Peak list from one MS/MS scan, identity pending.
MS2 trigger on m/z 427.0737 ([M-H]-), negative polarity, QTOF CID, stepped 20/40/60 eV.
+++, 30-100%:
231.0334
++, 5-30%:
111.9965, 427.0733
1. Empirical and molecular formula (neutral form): C21H18Cl2N4O2
2. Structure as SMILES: CC(CN(C(=O)c1ccncc1Cl)c1ccccc1)NC(=O)c1ccncc1Cl
